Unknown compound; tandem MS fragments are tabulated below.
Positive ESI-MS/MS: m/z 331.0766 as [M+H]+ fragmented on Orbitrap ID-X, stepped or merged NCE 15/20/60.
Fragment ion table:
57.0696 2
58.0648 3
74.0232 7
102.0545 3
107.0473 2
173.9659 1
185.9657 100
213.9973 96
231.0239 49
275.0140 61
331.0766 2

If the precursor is [M+H]+, then M = 331.0766 - 1.0073 = 330.0693 Da.
The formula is C12H19BrN4O2 (+0.6 ppm, RDBE 5).
Peak-by-peak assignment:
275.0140 C8H12BrN4O2+, loss of butene (C4H8)
231.0239 C7H12BrN4+, loss of a Boc group, as isobutene + CO2 (C5H8O2)
213.9973 C7H9BrN3+, loss of C5H11NO2
185.9657 C5H5BrN3+, loss of C7H15NO2
74.0232 C2H4NO2+, loss of C10H16BrN3
Answer: tert-Butyl (3-((5-bromopyrimidin-2-yl)amino)propyl)carbamate; C12H19BrN4O2; CC(C)(C)OC(=O)NCCCNc1ncc(Br)cn1
Heads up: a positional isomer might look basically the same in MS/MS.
